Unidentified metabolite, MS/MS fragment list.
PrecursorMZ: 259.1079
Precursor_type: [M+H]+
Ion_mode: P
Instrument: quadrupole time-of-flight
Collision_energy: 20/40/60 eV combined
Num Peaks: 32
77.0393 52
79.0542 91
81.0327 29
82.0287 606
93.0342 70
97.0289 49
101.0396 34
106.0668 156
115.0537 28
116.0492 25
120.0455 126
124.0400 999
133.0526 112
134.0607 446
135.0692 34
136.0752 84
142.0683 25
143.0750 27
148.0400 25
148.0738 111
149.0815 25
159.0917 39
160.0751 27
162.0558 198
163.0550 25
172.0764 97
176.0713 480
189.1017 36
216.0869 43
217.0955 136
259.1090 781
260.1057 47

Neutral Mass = 258.1004
Precursor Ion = C14H15N2O3+
Fragments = 162.0558 C9H8NO2+, 134.0607 C8H8NO+, 124.0400 C6H6NO2+, 106.0668 C7H8N+, 82.0287 C4H4NO+
Diagnostic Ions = 77.0393 = phenyl
Formula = C14H14N2O3
Rdbe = 9
Groups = amide; benzene ring
Smiles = C(=O)(c1c(C)noc1C)N1CCOc2ccccc21
